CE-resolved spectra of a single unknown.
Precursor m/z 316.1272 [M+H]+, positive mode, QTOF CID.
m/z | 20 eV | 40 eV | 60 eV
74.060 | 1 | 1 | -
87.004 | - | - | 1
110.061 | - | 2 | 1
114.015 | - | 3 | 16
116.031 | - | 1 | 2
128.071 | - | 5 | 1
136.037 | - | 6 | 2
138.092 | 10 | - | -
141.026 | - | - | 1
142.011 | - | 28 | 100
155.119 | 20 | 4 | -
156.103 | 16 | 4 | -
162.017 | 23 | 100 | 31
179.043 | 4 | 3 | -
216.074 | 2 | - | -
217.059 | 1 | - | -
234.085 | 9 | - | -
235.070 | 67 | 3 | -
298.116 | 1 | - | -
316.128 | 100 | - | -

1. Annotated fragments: 162.017 C6H3F3NO+, 155.119 C8H15N2O+, 114.015 C5H2F2N+
2. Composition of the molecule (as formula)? C14H16F3N3O2
3. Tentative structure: O=C(NC1CN(C(=O)c2c[nH]c(C(F)(F)F)c2)C1)C1CCC1
